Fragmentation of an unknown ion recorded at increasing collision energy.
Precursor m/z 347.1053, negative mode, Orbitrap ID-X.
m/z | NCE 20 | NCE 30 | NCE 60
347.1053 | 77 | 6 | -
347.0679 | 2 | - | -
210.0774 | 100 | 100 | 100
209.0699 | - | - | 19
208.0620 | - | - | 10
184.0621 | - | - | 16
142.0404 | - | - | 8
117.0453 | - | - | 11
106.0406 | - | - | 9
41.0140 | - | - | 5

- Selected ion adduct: [M-H]-
- Elemental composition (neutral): C18H13FN6O
- Elucidated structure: Cc1c(C(=O)Nc2ccc(F)cc2)cnc2nc(-c3cccnc3)nn12
- Name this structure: N-(4-fluorophenyl)-7-methyl-2-(3-pyridinyl)[1,2,4]triazolo[1,5-a]pyrimidine-6-carboxamide
